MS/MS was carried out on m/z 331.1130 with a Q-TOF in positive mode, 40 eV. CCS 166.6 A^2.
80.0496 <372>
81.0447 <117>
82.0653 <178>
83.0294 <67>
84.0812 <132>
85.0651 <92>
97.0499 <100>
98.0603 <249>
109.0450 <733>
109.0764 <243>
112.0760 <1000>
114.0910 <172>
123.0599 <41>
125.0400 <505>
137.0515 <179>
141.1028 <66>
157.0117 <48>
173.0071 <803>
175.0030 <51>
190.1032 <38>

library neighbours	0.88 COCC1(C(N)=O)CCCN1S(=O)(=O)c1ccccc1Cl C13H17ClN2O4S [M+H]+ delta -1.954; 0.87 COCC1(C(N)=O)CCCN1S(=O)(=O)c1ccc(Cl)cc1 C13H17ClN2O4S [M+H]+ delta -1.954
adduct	[M+H]+
formula	C14H19FN2O4S
diagnostic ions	109.0450 = fluorobenzyl
groups	amide, methoxy, sulfonamide, benzene ring, pyrrolidine, aryl fluoride
smiles	Cc1ccc(S(=O)(=O)N2CCCC2(COC)C(N)=O)c(F)c1
